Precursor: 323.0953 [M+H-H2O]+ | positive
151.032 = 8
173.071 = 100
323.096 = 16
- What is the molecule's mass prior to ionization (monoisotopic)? 340.0979
- What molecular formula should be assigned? C19H17ClN2O2
- Instrument: Orbitrap ID-X
- Energy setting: NCE 20%
